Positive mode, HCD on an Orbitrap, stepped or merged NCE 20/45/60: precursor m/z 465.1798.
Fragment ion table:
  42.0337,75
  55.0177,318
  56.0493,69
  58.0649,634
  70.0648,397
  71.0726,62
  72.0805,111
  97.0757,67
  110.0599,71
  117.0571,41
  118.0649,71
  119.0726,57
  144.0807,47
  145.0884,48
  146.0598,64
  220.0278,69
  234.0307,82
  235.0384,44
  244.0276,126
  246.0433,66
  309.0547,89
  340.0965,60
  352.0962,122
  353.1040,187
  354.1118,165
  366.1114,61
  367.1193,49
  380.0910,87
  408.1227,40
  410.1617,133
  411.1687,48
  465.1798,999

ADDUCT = [M+H]+
FORMULA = C24H25ClN6O2
CLASS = Organoheterocyclic compounds > Diazinanes > Piperazines
SMILES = c1(Nc2ncc(Cl)c(Oc3cccc(NC(=O)C=C)c3)n2)ccc(N2CCN(C)CC2)cc1
